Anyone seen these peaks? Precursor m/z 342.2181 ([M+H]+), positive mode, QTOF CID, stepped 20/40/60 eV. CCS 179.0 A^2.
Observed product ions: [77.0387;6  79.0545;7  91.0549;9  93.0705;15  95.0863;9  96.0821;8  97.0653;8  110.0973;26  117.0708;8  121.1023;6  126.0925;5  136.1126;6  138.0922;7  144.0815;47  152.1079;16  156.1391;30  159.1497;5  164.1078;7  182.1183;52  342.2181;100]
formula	C20H27N3O2
smiles	O=C(NCCc1ccc2[nH]ccc2c1)N1CCCC2(CCOCC2)C1
